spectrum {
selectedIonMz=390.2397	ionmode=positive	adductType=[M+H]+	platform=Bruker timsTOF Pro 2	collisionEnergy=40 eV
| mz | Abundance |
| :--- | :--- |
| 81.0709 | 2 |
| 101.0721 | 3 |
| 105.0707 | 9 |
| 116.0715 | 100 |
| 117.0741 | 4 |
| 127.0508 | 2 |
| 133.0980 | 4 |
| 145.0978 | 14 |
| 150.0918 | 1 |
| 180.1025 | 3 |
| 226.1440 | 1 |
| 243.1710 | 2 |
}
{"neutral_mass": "389.2315", "precursor_ion": "C21H32N3O4+", "fragments": "145.0978 C6H13N2O2+; 116.0715 C5H10NO2+; 105.0707 C8H9+", "formula": "C21H31N3O4", "rdbe": "8", "groups": "amide, methoxy, urea, benzene ring", "smiles": "COCC(=O)N1CCN(C(=O)NCc2cccc(C)c2)CCC12CCOCC2"}
